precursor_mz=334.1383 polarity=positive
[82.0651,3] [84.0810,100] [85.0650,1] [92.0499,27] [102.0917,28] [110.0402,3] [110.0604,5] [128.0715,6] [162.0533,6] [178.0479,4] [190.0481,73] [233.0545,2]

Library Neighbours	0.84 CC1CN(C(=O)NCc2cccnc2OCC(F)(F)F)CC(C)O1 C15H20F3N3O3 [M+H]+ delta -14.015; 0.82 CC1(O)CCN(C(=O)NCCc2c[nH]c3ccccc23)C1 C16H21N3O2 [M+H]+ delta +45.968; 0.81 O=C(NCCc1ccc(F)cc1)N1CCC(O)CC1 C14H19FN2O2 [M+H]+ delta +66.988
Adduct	[M+H]+
Formula	C14H18F3N3O3
Fragments	190.0481 C8H7F3NO+; 178.0479 C7H7F3NO+; 162.0533 C7H7F3N+; 128.0715 C6H10NO2+; 110.0604 C6H8NO+; 102.0917 C5H12NO+; 92.0499 C6H6N+; 84.0810 C5H10N+
Groups	alcohol, urea, pyridine, piperidine, trifluoromethyl
Smiles	O=C(NCc1cccnc1OCC(F)(F)F)N1CCCC(O)C1
Instrument	Bruker timsTOF Pro 2
Collision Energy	40 eV
Ccs	168.1
